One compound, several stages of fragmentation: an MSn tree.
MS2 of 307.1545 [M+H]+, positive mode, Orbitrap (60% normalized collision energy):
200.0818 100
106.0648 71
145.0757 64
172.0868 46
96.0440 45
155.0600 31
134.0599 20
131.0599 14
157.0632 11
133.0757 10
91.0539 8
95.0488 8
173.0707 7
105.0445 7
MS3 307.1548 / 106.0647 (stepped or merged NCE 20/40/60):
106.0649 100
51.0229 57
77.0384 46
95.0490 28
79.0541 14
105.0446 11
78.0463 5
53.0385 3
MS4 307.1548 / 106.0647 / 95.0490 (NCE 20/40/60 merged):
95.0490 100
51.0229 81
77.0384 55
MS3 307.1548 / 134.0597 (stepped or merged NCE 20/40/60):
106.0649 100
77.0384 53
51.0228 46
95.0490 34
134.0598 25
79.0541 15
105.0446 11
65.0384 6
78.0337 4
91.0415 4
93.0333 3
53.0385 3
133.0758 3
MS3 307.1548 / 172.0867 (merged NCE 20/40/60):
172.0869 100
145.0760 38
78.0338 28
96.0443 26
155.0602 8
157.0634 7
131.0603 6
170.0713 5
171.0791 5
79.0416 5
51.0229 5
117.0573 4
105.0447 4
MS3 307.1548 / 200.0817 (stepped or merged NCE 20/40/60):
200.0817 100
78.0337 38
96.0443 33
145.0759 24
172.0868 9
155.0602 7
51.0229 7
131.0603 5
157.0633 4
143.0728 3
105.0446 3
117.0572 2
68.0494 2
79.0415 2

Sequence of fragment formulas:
C18H19N4O+, minus C11H11N3O gives C7H8N+
C18H19N4O+, minus C10H11N3 gives C8H8NO+
C18H19N4O+, minus C8H9NO gives C10H10N3+
C18H19N4O+, minus C7H9N gives C11H10N3O+
Formula	C18H18N4O
Smiles	CCc1c(C(=O)N(C)c2ccccc2)cnn1-c1ccccn1
